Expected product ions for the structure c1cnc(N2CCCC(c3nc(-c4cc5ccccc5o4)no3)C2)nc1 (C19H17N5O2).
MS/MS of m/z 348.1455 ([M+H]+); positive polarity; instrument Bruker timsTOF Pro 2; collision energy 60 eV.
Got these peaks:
strong (>30%): 108.056 [C5H6N3+] 134.072 [C7H8N3+]
medium (5-30%): 79.030 [C4H3N2+] 96.056 [C4H6N3+] 97.040 [C4H5N2O+] 106.040 [C5H4N3+] 120.057 [C6H6N3+] 122.072 [C6H8N3+] 162.103 [C9H12N3+]
weak (<5%): 81.045 [C4H5N2+] 107.061 [C6H7N2+] 133.067 146.073 [C8H8N3+] 147.080 160.088 [C9H10N3+] 172.088
